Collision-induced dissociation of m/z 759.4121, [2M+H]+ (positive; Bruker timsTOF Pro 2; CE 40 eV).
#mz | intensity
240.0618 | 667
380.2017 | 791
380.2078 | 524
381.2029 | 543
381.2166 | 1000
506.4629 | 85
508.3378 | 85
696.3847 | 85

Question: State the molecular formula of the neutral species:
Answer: C21H25N5O2
Question: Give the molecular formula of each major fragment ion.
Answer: 380.2078 C21H26N5O2+
